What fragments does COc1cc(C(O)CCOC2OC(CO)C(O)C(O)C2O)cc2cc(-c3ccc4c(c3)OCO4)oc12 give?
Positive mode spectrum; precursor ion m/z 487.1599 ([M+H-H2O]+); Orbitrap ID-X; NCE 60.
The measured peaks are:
(281.1175;0.51) [C18H17O3+]
(281.0812;0.87) [C17H13O4+]
(268.0730;0.36) [C16H12O4+]
(251.1067;0.86) [C17H15O2+]
(223.1119;1.00) [C16H15O+]
(208.0885;0.32) [C15H12O+]
(149.0233;0.52)
(135.0441;0.33)
